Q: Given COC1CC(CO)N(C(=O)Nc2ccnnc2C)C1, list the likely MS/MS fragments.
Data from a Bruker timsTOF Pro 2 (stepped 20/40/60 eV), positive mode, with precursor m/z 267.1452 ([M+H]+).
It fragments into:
>30%: 110.0716,132.1022,136.0509 | 5-30%: 82.0656,100.0762,126.0551,158.0815,267.1455
Collision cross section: 161.1
